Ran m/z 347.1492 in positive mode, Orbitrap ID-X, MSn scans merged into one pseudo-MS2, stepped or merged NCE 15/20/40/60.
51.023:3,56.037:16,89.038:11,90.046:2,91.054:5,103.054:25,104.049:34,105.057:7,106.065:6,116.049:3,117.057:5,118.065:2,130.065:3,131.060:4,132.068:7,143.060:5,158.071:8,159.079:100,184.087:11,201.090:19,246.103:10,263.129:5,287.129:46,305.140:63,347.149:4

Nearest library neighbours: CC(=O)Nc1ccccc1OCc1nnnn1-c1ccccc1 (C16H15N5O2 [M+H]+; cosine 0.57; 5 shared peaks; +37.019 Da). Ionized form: [M+H]+. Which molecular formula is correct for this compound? C20H18N4O2. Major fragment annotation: 305.140 C18H17N4O+; 287.129 C18H15N4+; 201.090 C11H11N3O+; 159.079 C9H9N3+; 104.049 C7H6N+. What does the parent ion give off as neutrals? C2H2O (ketene) to 305.140. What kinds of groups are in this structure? amide, benzene ring, imidazole. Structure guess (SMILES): CC(=O)N1c2nc(-c3ccccc3)cn2N(C(C)=O)C1c1ccccc1.
